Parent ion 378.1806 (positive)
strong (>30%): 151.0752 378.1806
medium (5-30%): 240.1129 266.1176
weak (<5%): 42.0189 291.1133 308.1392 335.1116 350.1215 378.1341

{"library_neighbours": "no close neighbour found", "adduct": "[M+H]+", "candidate_formulas": "C22H23N3O3 (-1.6 ppm), C17H32ClN3S2 (+1.9 ppm), C11H28FN5O6S (-2.9 ppm), C11H25F2N5O7 (+3.0 ppm), C16H29Cl2N5O (-4.2 ppm); 35 CHNOPSFCl formulas within 5 ppm", "formula": "C22H23N3O3", "smiles": "CCCc1nnc(-c2cc3ccccc3n2Cc2cc(OC)cc(OC)c2)o1", "instrument": "Orbitrap ID-X", "collision_energy": "NCE 20"}
